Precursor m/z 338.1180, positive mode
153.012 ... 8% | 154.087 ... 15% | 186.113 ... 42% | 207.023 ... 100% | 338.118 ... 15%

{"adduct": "[M+H]+", "formula": "C15H19N3O4S", "precursor_ion": "C15H20N3O4S+", "fragments": "207.023 C9H7N2O2S+, 186.113 C9H16NO3+, 154.087 C8H12NO2+, 153.012 C6H5N2OS+", "groups": "amide, methoxy, morpholine, thiophene, pyrimidine", "name": "3-{3-[3-(methoxymethyl)morpholin-4-yl]-3-oxopropyl}-3H,4H-thieno[2,3-d]pyrimidin-4-one", "smiles": "c1nc2sccc2c(=O)n1CCC(=O)N1CCOCC1COC", "instrument": "Bruker timsTOF Pro 2", "collision_energy": "20 eV"}
